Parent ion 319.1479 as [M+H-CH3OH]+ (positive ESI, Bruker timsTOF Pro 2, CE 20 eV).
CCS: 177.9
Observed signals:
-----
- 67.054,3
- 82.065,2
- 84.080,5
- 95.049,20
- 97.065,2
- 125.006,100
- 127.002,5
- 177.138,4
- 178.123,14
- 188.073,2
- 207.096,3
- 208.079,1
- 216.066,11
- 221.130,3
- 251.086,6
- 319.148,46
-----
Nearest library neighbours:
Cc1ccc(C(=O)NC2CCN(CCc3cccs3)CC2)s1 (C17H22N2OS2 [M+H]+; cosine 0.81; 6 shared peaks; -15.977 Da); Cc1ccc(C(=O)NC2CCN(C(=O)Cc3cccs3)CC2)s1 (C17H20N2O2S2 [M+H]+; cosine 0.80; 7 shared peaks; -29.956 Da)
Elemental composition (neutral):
C18H26N2O3S
Major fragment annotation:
251.086 C12H15N2O2S+; 178.123 C11H16NO+; 177.138 C11H17N2+; 125.006 C6H5OS+; 95.049 C6H7O+; 84.080 C5H10N+; 67.054 C5H7+
What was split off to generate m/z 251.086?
C5H8
Detected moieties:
amide, methoxy, piperidine, thiophene
What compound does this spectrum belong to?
N-[1-(2-cyclopropyl-2-methoxypropanoyl)piperidin-4-yl]-5-methylthiophene-2-carboxamide
Report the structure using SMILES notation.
COC(C)(C(=O)N1CCC(NC(=O)c2ccc(C)s2)CC1)C1CC1
